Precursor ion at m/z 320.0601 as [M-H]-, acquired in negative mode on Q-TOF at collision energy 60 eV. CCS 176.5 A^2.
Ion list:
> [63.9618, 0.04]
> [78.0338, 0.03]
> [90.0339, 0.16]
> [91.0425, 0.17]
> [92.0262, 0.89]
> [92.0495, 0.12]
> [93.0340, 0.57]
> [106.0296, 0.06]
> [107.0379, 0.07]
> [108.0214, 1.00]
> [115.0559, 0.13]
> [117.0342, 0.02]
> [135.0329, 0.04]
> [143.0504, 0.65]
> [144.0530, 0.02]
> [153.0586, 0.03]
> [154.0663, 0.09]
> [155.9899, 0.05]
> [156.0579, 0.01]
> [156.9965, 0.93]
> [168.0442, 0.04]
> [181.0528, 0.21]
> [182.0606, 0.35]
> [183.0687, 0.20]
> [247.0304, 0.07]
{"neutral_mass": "321.0671", "fragments": "156.9965 C6H5O3S-, 93.0340 C6H5O-, 92.0262 C6H4O-", "formula": "C15H15NO5S", "name": "4-(4-ethoxybenzenesulfonamido)benzoic acid", "smiles": "CCOc1ccc(S(=O)(=O)Nc2ccc(C(=O)O)cc2)cc1"}
